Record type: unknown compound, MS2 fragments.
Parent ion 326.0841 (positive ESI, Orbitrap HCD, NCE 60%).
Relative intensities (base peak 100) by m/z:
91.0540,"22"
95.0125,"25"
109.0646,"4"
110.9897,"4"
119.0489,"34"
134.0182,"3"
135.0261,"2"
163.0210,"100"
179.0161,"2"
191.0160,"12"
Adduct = [M+H]+
Formula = C18H15NO3S
Smiles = Cc1ccccc1C(=O)NCc1ccc(C(=O)c2ccco2)s1
